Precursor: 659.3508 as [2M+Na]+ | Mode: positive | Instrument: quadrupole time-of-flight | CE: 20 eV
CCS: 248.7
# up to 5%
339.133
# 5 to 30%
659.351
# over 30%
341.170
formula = C15H22N6O2
precursor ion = C30H44N12NaO4+
fragments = 341.170 C15H22N6NaO2+
